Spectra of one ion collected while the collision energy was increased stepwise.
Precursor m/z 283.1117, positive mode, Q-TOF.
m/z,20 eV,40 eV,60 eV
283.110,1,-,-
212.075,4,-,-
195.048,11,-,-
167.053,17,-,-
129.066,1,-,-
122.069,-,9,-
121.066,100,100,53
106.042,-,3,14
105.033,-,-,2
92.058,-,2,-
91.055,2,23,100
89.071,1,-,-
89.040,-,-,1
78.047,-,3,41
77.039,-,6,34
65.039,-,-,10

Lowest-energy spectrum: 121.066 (C8H9O+) on top. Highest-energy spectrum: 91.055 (C7H7+) on top.
Adduct: [M+H]+
Fragments: 195.048 C10H11O2S+; 167.053 C9H11OS+; 121.066 C8H9O+; 106.042 C7H6O+; 91.055 C7H7+; 78.047 C6H6+; 77.039 C6H5+; 65.039 C5H5+
Formula: C13H18N2O3S
Smiles: c1c(CSCC(=O)NC(=O)NCC)cccc1OC
Name: 3-ethyl-1-(2-{[(3-methoxyphenyl)methyl]sulfanyl}acetyl)urea
